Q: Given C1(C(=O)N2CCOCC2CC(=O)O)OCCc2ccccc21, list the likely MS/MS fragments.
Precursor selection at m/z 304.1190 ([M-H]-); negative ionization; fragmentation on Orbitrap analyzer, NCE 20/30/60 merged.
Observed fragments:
mass|abundance
41.9981|4
57.0341|16
83.0133|10
115.0548|6
131.0498|6
133.0655|24
144.0663|100
202.0870|11
260.1292|55
304.1196|51
